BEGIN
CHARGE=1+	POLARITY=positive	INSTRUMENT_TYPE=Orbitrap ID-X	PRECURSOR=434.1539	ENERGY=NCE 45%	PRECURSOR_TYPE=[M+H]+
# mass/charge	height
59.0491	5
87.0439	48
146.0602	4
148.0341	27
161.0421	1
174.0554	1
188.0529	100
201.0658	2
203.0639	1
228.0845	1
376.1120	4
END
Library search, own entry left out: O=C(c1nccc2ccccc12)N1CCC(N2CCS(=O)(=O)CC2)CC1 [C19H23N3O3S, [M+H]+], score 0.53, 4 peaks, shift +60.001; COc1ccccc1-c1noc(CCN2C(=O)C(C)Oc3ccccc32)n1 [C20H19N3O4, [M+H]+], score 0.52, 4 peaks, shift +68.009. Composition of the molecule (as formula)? C24H23N3O3S. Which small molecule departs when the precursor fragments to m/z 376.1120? C3H6O. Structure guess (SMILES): Cc1ccc(-c2csc(Cn3nc(CC4OCCCO4)c4ccccc4c3=O)n2)cc1. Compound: PHT-7.3.
